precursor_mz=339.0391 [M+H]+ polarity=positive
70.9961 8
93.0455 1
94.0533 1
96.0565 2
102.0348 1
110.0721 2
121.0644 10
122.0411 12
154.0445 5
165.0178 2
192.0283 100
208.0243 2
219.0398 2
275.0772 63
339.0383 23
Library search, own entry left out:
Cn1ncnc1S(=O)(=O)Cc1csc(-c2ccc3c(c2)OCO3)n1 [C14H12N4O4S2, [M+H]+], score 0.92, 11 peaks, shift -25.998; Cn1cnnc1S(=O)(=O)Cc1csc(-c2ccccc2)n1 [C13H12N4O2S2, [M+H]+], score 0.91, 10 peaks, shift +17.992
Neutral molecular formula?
C13H11FN4O2S2
Fragment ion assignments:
192.0283 C10H7FNS+
What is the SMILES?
Cn1ncnc1S(=O)(=O)Cc1csc(-c2ccccc2F)n1
Instrument:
Bruker timsTOF Pro 2
Collision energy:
20/40/60 eV combined
Collision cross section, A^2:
166.9
